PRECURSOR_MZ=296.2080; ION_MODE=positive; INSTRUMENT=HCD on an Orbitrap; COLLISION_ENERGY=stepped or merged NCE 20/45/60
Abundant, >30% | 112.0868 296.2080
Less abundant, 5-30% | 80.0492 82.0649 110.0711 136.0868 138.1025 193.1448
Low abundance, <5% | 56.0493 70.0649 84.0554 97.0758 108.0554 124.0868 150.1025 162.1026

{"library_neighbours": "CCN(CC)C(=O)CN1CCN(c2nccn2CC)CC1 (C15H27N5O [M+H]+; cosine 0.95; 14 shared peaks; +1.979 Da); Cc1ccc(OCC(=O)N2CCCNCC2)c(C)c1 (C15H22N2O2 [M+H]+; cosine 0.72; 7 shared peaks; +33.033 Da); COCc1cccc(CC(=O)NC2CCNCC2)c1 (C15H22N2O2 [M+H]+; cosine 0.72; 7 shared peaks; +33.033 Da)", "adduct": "[M+H]+", "candidate_formulas": "C14H25N5O2 (-0.3 ppm), C9H26ClN9 (+2.6 ppm), C13H29NO6 (+4.2 ppm), C11H26FN5O3 (-4.2 ppm)", "formula": "C14H25N5O2", "fragments": "193.1448 C10H17N4+; 112.0868 C5H10N3+; 82.0649 C5H8N+", "rdbe": "5", "smiles": "CCn1ccnc1N1CCN(CC(=O)NCCOC)CC1"}
